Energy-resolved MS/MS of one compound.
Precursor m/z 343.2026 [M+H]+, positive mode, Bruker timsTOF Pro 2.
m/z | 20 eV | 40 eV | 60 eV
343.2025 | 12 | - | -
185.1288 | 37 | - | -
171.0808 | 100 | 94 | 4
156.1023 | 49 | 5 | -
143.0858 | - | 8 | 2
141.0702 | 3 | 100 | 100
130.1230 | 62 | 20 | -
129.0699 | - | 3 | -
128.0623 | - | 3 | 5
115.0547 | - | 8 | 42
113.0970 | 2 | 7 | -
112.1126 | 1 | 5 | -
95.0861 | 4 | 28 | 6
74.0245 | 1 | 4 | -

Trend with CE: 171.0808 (C12H11O+) dominant early, 141.0702 (C11H9+) dominant late.
{"fragments": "185.1288 C9H17N2O2+; 171.0808 C12H11O+; 156.1023 C8H14NO2+; 141.0702 C11H9+; 130.1230 C7H16NO+; 115.0547 C9H7+; 95.0861 C7H11+", "formula": "C20H26N2O3", "smiles": "COc1ccc2ccccc2c1CNC(=O)NCC1CCCC(C)O1"}
